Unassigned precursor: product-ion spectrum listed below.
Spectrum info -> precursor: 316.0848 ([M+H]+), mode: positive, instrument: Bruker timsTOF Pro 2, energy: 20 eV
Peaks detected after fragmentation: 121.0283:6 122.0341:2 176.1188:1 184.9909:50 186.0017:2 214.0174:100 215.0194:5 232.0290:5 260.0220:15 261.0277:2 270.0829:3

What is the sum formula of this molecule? C13H17NO6S. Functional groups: carboxylic acid, sulfonamide, benzene ring. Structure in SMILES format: CCC(C)N(CC(=O)O)S(=O)(=O)c1cccc2c1OCO2. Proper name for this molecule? 2-[N-(butan-2-yl)-1,3-dioxaindane-4-sulfonamido]acetic acid.
